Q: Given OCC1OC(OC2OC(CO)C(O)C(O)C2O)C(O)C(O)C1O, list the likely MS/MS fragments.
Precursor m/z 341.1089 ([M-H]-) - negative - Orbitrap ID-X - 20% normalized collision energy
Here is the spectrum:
ions = {89.024: 100, 101.024: 38, 119.034: 53, 179.056: 91, 341.107: 90}
